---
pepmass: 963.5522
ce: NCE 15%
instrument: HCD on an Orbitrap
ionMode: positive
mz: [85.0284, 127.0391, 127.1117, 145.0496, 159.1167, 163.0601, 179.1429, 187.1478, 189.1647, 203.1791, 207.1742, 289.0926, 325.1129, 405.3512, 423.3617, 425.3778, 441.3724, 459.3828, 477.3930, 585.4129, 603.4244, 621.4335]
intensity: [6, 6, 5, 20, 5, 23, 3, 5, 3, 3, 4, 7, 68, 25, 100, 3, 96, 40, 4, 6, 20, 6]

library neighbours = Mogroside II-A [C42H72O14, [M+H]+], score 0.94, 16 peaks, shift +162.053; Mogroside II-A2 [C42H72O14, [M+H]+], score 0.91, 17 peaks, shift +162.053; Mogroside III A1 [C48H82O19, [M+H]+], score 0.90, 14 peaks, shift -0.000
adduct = [M+H]+
neutral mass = 962.5450
formula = C48H82O19
class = Lipids and lipid-like molecules > Steroids and steroid derivatives > Steroidal glycosides
np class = Terpenoids; Triterpenoids
smiles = CC(CCC(OC1OC(COC2OC(CO)C(O)C(O)C2O)C(O)C(O)C1O)C(C)(C)O)C1CCC2(C)C3CC=C4C(CCC(OC5OC(CO)C(O)C(O)C5O)C4(C)C)C3(C)C(O)CC12C
name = Mogroside III
